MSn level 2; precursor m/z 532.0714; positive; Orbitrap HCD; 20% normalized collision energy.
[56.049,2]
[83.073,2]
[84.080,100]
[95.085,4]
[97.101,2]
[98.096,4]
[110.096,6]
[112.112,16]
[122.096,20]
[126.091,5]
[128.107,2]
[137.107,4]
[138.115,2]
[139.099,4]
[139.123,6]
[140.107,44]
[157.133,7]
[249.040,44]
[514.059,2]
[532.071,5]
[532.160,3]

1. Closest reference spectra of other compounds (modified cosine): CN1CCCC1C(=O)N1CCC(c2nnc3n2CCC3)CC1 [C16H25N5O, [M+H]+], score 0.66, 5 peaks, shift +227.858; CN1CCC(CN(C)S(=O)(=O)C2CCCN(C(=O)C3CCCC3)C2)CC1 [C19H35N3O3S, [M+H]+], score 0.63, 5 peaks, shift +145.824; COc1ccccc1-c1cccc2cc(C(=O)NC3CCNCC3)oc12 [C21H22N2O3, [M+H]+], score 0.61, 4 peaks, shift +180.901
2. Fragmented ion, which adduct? [M+H]+
3. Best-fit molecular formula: C21H21F3IN3O2
4. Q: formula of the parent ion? C21H22F3IN3O2+
5. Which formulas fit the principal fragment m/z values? 249.040 C13H6F3NO+, 140.107 C8H14NO+, 122.096 C8H12N+, 112.112 C7H14N+, 84.080 C5H10N+
6. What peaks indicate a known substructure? 84.080 = tetrahydropyridinium (piperidine type)
7. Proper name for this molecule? Cobimetinib
8. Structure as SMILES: O=C(c1ccc(F)c(F)c1Nc1ccc(I)cc1F)N1CC(O)(C2CCCCN2)C1
